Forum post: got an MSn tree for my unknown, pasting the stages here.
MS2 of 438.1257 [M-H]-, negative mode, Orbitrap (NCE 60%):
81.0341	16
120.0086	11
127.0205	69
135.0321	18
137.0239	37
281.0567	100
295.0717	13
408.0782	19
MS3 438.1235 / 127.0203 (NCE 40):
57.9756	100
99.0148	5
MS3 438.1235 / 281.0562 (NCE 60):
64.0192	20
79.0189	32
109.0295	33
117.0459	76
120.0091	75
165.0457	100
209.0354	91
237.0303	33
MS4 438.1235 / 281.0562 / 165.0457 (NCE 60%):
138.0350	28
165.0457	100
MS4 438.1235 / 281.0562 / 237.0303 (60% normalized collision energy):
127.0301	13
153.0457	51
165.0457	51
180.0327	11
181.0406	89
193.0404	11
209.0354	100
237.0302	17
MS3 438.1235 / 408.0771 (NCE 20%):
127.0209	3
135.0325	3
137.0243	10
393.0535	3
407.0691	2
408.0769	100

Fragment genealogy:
C21H20N5O4S-, minus C2H6 gives C19H14N5O4S-
Formula	C21H21N5O4S
Smiles	CCc1nnc2sc(-c3ccc(NC(=O)c4cc(OC)c(OC)c(OC)c4)cc3)nn12
